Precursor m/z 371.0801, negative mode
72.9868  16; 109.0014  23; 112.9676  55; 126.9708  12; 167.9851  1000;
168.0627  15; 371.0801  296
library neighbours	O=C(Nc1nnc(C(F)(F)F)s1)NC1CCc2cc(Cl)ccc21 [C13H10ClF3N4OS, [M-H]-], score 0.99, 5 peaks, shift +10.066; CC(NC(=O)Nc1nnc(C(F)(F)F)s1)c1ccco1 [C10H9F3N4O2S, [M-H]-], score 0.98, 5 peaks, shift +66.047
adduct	[M-H]-
formula	C15H15F3N4O2S
rdbe	9
smiles	COc1ccc(C(NC(=O)Nc2nnc(C(F)(F)F)s2)C2CC2)cc1
name	1-[cyclopropyl(4-methoxyphenyl)methyl]-3-[5-(trifluoromethyl)-1,3,4-thiadiazol-2-yl]urea
instrument	Bruker timsTOF Pro 2
collision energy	stepped 20/40/60 eV
ccs	189.2
